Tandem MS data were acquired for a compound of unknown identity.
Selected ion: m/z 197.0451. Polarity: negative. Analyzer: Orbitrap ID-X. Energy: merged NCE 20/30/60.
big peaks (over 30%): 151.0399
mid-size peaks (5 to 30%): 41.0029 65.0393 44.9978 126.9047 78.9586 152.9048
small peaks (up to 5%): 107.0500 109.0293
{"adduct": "[M+HCOO]-", "formula": "C8H8O3", "smiles": "CC(=O)c1cc(O)cc(O)c1", "name": "3',5'-Dihydroxyacetophenone"}
